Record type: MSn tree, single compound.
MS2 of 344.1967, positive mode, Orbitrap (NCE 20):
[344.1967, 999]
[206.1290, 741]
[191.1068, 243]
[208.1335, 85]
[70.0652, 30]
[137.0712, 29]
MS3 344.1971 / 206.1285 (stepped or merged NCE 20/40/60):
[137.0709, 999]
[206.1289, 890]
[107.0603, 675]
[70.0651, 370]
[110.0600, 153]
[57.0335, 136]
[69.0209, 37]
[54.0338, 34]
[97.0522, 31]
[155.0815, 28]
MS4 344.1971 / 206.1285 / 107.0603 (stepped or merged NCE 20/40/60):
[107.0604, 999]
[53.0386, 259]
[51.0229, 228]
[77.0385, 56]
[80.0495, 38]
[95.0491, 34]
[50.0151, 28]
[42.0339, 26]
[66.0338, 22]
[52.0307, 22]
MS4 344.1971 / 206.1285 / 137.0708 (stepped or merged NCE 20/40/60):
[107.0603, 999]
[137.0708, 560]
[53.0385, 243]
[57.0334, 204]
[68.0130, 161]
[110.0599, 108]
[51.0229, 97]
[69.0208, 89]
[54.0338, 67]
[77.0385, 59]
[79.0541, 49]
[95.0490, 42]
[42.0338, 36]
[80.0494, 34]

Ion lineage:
C19H26N3O3+, minus C8H10O2 gives C11H16N3O+, minus C5H9NO gives C6H7N2+
C19H26N3O3+, minus C8H10O2 gives C11H16N3O+, minus C4H7N gives C7H9N2O+
ADDUCT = [M+H]+
FORMULA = C19H25N3O3
SMILES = COc1ccc(C2CCCN2Cc2n[nH]c3c2COCC3)c(OC)c1
